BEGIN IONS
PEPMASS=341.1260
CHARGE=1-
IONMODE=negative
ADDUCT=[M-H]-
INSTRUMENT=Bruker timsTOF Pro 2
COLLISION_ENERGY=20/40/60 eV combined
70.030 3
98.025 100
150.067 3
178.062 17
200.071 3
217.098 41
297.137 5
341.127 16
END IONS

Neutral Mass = 342.1328
Formula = C17H18N4O4
Smiles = Cc1ccc(N2CC(C(=O)Nc3ccn(CC(=O)O)n3)CC2=O)cc1
